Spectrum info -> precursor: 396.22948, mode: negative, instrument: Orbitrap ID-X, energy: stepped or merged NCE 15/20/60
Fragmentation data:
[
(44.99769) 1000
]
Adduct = [M+HCOO]-
Neutral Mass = 351.2311
Formula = C22H29N3O
Smiles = Cc1cc(N2CCC(CNC(=O)CCCc3ccccc3)CC2)ccn1
